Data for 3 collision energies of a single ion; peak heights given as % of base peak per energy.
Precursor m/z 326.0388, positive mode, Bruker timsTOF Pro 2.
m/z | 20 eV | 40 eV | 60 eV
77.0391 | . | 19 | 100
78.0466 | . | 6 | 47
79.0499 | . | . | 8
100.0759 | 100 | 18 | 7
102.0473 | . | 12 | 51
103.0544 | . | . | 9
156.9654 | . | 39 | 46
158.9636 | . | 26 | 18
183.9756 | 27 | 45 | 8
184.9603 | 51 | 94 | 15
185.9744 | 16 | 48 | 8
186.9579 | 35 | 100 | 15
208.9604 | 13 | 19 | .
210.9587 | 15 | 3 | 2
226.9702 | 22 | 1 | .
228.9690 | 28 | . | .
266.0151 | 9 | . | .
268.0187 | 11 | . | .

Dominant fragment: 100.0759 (C5H10NO+) at low energy, 77.0391 (C6H5+) at high energy.
Q: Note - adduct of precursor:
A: [M+H]+
Q: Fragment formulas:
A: 226.9702 C9H8BrO2+, 208.9604 C9H6BrO+, 183.9756 C7H7BrN+, 156.9654 C6H6Br+, 102.0473 C8H6+, 100.0759 C5H10NO+, 78.0466 C6H6+, 77.0391 C6H5+
Q: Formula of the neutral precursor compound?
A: C14H16BrNO3
Q: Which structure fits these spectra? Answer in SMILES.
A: C=CCCC(=O)NC(CC(=O)O)c1ccc(Br)cc1
